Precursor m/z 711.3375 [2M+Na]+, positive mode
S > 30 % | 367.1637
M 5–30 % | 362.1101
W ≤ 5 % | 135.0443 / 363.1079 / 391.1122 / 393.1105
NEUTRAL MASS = 344.1736
FORMULA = C19H24N2O4
PRECURSOR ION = C38H48N4NaO8+
RDBE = 9
SMILES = O=C1CCN(C(=O)C2(c3ccc4c(c3)OCO4)CCCCC2)CCN1
NAME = 1-[1-(1,3-dioxaindan-5-yl)cyclohexanecarbonyl]-1,4-diazepan-5-one
INSTRUMENT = Bruker timsTOF Pro 2
COLLISION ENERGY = 40 eV
CCS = 255.9
